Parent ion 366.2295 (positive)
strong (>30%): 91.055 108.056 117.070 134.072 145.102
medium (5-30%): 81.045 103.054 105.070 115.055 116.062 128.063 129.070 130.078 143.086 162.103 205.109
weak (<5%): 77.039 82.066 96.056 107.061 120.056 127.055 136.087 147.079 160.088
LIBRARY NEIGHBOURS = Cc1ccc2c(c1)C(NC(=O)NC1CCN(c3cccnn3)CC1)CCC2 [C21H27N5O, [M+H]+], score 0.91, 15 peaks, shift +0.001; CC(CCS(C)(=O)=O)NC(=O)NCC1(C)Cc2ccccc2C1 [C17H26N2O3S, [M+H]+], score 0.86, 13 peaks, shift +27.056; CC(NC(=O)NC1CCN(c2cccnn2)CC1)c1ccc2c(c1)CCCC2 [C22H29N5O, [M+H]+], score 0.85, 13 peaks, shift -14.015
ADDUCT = [M+H]+
FORMULA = C21H27N5O
FRAGMENTS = 145.102 C11H13+, 117.070 C9H9+, 108.056 C5H6N3+
SMILES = c1cccc2c1C(C)CCC2NC(=O)NC1CCN(c2cccnn2)CC1
NAME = 3-(4-methyl-1,2,3,4-tetrahydronaphthalen-1-yl)-1-[1-(pyridazin-3-yl)piperidin-4-yl]urea
INSTRUMENT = Bruker timsTOF Pro 2
COLLISION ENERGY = 60 eV
CCS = 190.4
